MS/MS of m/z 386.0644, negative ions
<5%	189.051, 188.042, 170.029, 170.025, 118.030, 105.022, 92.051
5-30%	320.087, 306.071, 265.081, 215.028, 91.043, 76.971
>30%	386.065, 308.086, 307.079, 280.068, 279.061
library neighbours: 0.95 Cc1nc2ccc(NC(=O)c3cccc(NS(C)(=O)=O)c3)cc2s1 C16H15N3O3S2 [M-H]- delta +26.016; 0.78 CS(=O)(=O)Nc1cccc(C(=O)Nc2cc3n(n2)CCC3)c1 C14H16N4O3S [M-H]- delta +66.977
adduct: [M-H]-
candidate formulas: C17H17Cl2F2N3O (0.0 ppm), C18H17N3O3S2 (+1.4 ppm), C15H15F2N3O5S (+4.2 ppm), C9H16Cl2FN9O3 (-5.3 ppm), C10H16F2N5O7P (-10.0 ppm); 172 CHNOPSFCl formulas within 10 ppm
formula: C18H17N3O3S2
rdbe: 12
smiles: CS(=O)(=O)Nc1cccc(C(=O)Nc2ccc3nc(C4CC4)sc3c2)c1
name: N-(2-cyclopropyl-1,3-benzothiazol-6-yl)-3-methanesulfonamidobenzamide
instrument: Bruker timsTOF Pro 2
collision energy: 40 eV
ccs: 202.3
